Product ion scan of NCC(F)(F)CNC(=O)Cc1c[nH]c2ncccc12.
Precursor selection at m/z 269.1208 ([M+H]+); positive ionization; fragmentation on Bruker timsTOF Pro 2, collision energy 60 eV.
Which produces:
131.0607,100 "C8H7N2+" | 104.0498,31 | 78.0338,9 | 77.0383,11
Ion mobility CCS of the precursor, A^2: 164.6
